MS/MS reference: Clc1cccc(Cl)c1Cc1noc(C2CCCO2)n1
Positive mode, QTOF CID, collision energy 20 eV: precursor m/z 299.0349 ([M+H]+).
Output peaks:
-----
71.0493 / 26 = C4H7O+
158.9769 / 96 = C7H5Cl2+
166.0300 / 6
171.9725 / 3
200.9989 / 22 = C8H7Cl2N2+
228.9936 / 17 = C9H7Cl2N2O+
299.0357 / 100 = C13H13Cl2N2O2+
-----
